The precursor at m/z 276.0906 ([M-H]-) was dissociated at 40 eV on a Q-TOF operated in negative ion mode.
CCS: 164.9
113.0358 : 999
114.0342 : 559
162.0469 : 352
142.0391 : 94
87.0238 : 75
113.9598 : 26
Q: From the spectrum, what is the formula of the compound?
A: C12H12FN5O2
Q: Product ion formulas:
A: 162.0469 C8H5FN3-, 142.0391 C8H4N3-, 113.0358 C4H5N2O2-
Q: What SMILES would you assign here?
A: CNC(=O)CNC(=O)c1cc(-n2ccnn2)ccc1F
